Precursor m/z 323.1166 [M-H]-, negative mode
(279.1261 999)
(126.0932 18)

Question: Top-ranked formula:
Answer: C16H21ClN2O3
Question: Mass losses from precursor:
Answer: CO2 (carbon dioxide) to 279.1261
Question: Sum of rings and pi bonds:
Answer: 7
Question: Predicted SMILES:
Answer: N(C)C(=O)CC1CCN(C(C(=O)O)c2cccc(Cl)c2)CC1
Question: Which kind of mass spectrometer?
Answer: Bruker timsTOF Pro 2
Question: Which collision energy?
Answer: stepped 20/40/60 eV
Question: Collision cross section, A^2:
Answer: 186.5
